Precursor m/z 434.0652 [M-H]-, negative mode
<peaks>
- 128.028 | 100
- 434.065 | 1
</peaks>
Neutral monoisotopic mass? 435.0728
Neutral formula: C18H22BrN5OS
Tentative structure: CCc1nc2sc(C(c3cccc(Br)c3)N3CCN(C)CC3)c(O)n2n1
Instrument: Orbitrap ID-X
Which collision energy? NCE 30%
